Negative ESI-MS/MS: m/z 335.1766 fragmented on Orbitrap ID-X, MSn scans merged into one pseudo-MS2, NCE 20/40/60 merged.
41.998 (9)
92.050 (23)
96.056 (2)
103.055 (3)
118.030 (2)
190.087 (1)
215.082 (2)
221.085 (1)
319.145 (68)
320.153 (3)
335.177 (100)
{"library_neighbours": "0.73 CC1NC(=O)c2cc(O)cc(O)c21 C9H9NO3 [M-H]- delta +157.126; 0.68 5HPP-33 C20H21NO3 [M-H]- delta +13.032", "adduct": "[M-H]-", "candidate_formulas": "C12H26FN6O2P (0.0 ppm), C21H24N2O2 (+0.3 ppm), C13H26ClFN6O (-0.6 ppm); 16 CHNOPSFCl formulas within 5 ppm", "formula": "C21H24N2O2", "fragments": "320.153 C20H20N2O2-; 319.145 C20H19N2O2-; 103.055 C8H7-; 92.050 C6H6N-; 41.998 CNO-", "rdbe": "11", "smiles": "CC(C)c1ccc(C(=O)Nc2ccc(C(=O)N3CCCC3)cc2)cc1"}
